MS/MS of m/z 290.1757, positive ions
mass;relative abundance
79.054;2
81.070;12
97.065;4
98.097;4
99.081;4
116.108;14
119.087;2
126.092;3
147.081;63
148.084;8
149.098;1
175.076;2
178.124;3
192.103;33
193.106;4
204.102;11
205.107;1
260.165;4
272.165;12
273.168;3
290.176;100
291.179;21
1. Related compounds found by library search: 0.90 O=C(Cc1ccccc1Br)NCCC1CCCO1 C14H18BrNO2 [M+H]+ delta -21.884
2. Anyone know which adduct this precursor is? [M+H]+
3. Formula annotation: C17H23NO3
4. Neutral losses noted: H2O (water) to 272.165, CH2O (formaldehyde) to 260.165
5. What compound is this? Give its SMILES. Cc1cc2c(cc1C)OC(C(=O)NCCC1CCCO1)C2
6. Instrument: Bruker timsTOF Pro 2
7. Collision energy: 20 eV
8. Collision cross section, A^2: 173.8
